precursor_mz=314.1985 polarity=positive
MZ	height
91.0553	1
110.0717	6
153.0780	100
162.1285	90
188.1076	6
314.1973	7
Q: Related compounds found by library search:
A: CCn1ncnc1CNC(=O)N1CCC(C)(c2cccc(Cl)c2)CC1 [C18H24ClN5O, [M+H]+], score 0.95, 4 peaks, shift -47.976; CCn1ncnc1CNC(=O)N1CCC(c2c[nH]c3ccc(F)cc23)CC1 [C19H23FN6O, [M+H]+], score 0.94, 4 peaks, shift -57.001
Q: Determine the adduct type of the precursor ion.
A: [M+H]+
Q: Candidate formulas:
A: C16H28ClN3O (-2.8 ppm), C17H23N5O (+3.1 ppm), C14H29F2NO2S (+8.0 ppm); 15 CHNOPSFCl formulas within 10 ppm
Q: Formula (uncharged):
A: C17H23N5O
Q: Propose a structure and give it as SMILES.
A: CCn1ncnc1CNC(=O)N1CCCC(c2ccccc2)C1
Q: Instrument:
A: Bruker timsTOF Pro 2
Q: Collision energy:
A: 20 eV
Q: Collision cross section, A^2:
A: 175.2
